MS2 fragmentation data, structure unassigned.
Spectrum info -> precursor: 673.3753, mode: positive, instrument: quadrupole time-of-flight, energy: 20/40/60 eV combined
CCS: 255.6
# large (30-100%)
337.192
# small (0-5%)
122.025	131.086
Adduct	[2M+H]+
Formula	C21H24N2O2
Smiles	O=C(c1cc[nH]c(=O)c1)N1CCCC2(CCCCc3ccccc32)C1
